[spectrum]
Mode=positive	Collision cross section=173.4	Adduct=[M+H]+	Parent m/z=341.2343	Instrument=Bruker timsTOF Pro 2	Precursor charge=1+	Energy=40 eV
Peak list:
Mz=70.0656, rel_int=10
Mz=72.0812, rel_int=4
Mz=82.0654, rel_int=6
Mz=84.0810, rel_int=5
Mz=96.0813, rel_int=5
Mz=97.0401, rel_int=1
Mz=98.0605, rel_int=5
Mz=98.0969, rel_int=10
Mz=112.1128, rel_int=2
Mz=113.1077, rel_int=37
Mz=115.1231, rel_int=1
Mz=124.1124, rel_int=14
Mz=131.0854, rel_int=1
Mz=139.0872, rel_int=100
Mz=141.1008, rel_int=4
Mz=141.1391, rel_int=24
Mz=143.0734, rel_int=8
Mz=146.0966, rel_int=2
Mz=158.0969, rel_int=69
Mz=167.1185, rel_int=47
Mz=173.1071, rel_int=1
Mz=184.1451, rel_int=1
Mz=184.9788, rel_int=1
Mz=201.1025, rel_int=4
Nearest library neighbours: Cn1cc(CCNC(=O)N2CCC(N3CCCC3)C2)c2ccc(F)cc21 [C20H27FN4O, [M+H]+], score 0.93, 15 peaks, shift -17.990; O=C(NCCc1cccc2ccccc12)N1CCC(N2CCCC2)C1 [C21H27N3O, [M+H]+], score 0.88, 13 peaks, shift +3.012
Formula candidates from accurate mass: C17H29FN4O2 (-1.3 ppm), C20H28N4O (+2.1 ppm), C12H32N6O3S (+4.0 ppm), C17H32N4OS (-7.8 ppm); 20 CHNOPSFCl formulas within 10 ppm
What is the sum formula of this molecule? C20H28N4O
Q: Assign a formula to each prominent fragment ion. 167.1185 C9H15N2O+; 158.0969 C11H12N+; 139.0872 C7H11N2O+
Degrees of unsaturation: 9
Output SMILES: C1CN(C(=O)NCCc2c[nH]c3cc(C)ccc23)CC1N1CCCC1
